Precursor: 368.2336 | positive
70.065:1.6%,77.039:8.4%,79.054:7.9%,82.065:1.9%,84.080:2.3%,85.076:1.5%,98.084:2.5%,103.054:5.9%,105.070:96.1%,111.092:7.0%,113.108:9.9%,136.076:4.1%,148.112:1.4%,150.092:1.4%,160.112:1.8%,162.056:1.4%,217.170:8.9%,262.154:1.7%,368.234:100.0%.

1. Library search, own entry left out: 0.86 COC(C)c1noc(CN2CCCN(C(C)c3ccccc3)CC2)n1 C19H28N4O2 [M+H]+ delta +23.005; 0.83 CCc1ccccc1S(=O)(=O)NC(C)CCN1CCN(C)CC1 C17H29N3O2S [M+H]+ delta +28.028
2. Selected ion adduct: [M+H]+
3. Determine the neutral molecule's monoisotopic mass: 367.2260
4. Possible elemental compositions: C22H29N3O2 (+0.9 ppm), C15H26FN9O (+5.1 ppm), C11H29N9O5 (-7.7 ppm), C14H30FN5O5 (+8.8 ppm); 31 CHNOPSFCl formulas within 10 ppm
5. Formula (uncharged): C22H29N3O2
6. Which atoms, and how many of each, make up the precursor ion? C22H30N3O2+
7. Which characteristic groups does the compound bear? amide; methoxy; tertiary amine; benzene ring
8. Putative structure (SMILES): COc1cccc(NC(=O)CN2CCCN(Cc3ccccc3C)CC2)c1
9. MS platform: Bruker timsTOF Pro 2
10. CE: stepped 20/40/60 eV
11. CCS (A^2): 189.7
